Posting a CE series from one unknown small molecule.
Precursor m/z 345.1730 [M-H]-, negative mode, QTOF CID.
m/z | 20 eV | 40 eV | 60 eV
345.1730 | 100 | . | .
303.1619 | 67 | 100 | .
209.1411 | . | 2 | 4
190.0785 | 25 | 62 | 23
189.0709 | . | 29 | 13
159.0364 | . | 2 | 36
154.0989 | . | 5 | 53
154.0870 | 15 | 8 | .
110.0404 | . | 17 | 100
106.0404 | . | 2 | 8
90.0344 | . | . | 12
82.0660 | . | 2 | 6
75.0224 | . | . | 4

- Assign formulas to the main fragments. 303.1619 C16H20FN4O-; 190.0785 C10H9FN3-; 159.0364 C9H4FN2-; 154.0870 C8H12NO2-
- Formula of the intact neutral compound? C18H23FN4O2
- Connectivity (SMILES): CC(=O)NC(CC(C)C)C(=O)Nc1cc(C)n(-c2cccc(F)c2)n1
